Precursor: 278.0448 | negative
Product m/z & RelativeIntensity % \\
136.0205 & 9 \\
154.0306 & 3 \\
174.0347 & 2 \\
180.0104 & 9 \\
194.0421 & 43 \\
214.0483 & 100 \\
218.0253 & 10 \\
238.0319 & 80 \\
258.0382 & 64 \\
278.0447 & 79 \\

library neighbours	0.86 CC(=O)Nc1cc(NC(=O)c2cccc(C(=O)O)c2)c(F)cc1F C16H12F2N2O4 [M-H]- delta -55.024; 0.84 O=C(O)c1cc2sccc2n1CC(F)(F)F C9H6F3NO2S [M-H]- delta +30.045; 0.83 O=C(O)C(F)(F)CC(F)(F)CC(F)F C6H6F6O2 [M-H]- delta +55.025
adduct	[M-H]-
candidate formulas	C6H15F2N3O3S2 (-0.8 ppm), C11H9F4NO3 (+0.8 ppm), C11H15ClFNO2S (+8.9 ppm); 41 CHNOPSFCl formulas within 10 ppm
formula	C11H9F4NO3
fragments	258.0382 C11H7F3NO3-; 238.0319 C11H6F2NO3-; 218.0253 C11H5FNO3-; 214.0483 C10H7F3NO-; 194.0421 C10H6F2NO-; 180.0104 C8H3FNO3-; 154.0306 C7H5FNO2-; 136.0205 C7H3FNO-
name	3-fluoro-4-(3,3,3-trifluoro-2-methylpropanamido)benzoic acid
smiles	CC(C(=O)Nc1ccc(C(=O)O)cc1F)C(F)(F)F
instrument	Bruker timsTOF Pro 2
collision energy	20 eV
ccs	152.2
